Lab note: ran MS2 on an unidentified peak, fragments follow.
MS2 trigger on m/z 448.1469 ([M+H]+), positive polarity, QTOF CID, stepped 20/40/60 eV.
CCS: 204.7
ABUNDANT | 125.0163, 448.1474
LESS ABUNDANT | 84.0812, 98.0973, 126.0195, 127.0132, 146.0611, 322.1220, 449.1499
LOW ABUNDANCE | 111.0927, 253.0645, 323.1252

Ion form [M+H]+; neutral M computed as 448.1469 - 1.0073 = 447.1396.
Taking C22H26ClN3O3S from the 238 candidates at 10 ppm (+2.9 ppm error, RDBE 11).
Identify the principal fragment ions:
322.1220 C15H20N3O3S+, loss of C7H7Cl
253.0645 C11H13N2O3S+, loss of C11H14ClN
146.0611 C9H8NO+, loss of C13H19ClN2O2S
111.0927 C6H11N2+, loss of C16H16ClNO3S
98.0973 C6H12N+, loss of C16H15ClN2O3S
84.0812 C5H10N+, loss of C17H17ClN2O3S
Annotation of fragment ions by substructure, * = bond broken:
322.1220 *N(CCN1CCCC1)S(=O)(=O)c1ccc2c(c1)C(=O)NCC2
146.0611 *c1ccc2c(c1)C(=O)NCC2
111.0927 *N(*)CCN1CCCC1
98.0973 *CCN1CCCC1
Output: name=N-[(4-chlorophenyl)methyl]-1-oxo-N-[2-(pyrrolidin-1-yl)ethyl]-1,2,3,4-tetrahydroisoquinoline-7-sulfonamide; formula=C22H26ClN3O3S; smiles=c1c(S(=O)(=O)N(CCN2CCCC2)Cc2ccc(Cl)cc2)ccc2c1C(=O)NCC2
